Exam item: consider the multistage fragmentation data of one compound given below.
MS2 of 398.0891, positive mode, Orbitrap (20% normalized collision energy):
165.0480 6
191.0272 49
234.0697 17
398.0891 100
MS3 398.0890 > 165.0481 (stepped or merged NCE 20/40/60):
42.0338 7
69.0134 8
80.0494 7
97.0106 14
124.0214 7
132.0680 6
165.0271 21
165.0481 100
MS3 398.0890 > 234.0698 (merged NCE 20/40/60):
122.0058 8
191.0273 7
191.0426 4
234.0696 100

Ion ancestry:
C16H15F3N5O2S+ -(C8H6F3N3O2)-> C8H9N2S+
C16H15F3N5O2S+ -(C5H3F3N2O)-> C11H12N3OS+
Selected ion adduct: [M+H]+. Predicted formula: C16H14F3N5O2S. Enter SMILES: Cn1nc(-c2cccs2)cc1C(=O)NCCn1nc(C(F)(F)F)ccc1=O.
